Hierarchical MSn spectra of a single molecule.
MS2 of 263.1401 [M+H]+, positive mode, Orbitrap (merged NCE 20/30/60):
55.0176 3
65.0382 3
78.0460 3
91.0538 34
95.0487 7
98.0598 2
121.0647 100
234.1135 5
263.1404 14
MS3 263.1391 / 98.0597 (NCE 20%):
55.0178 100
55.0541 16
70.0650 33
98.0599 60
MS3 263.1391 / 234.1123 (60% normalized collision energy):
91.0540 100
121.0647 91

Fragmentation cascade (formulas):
C14H19N2O3+, minus C9H11NO2 gives C5H8NO+
C14H19N2O3+, minus CH3N gives C13H16NO3+
- What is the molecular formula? C14H18N2O3
- SMILES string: COc1cccc(CNC(=O)C2CCC(=O)NC2)c1
